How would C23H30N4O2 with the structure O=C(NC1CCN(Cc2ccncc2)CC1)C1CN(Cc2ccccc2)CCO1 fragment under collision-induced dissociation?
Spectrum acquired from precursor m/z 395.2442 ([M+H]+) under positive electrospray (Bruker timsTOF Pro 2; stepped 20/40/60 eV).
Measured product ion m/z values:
s, 30-100%: 91.055 [C7H7+], 395.245 [C23H31N4O2+] | m, 5-30%: 92.052, 173.108 [C11H13N2+], 175.124 [C11H15N2+] | w, 0-5%: 121.077 [C7H9N2+], 170.097 [C12H12N+], 176.108 [C11H14NO+]
CCS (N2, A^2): 198.3
